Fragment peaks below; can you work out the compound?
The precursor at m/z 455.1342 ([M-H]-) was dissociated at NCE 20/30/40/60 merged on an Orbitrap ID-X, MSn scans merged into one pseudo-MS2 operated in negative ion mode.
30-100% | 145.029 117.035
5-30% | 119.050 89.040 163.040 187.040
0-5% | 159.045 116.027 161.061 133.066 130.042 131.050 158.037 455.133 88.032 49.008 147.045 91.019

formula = C24H24O9
smiles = O=C(C=Cc1ccc(O)cc1)OCC1OC(OC(=O)C=Cc2ccccc2)C(O)C(O)C1O
